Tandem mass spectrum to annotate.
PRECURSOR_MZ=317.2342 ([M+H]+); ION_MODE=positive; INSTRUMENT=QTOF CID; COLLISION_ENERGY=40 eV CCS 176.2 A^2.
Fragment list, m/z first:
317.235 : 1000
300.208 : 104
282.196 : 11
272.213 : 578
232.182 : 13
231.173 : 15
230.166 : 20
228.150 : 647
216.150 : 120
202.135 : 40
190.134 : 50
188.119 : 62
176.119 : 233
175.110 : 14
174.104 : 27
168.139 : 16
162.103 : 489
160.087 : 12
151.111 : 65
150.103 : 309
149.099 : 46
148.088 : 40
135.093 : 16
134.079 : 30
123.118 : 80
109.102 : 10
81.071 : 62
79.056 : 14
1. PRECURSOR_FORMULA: C18H29N4O+
2. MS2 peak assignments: 272.213 C17H26N3+; 228.150 C14H18N3+; 162.103 C9H12N3+
3. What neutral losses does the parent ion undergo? CH3NO (formamide (or NH3 + CO)) to 272.213
4. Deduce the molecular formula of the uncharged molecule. C18H28N4O
5. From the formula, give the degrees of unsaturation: 7
6. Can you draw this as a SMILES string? CC(C)(CC1CCCN(c2ncnc3c2CCCC3)C1)C(N)=O
